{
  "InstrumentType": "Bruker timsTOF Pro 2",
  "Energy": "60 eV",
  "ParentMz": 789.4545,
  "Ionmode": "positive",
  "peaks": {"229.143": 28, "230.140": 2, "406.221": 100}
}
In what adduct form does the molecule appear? [2M+Na]+
Give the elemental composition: C21H29N5O2
Formula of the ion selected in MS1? C42H58N10NaO4+
Which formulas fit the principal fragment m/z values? 406.221 C21H29N5NaO2+
Molecular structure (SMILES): COc1cc(C)ccc1CNC(=O)N1CCCCC1c1nnc2n1CCCC2
